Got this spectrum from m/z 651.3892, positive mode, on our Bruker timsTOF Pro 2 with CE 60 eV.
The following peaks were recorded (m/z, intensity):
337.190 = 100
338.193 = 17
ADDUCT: [2M+Na]+
FORMULA: C19H26N2O2
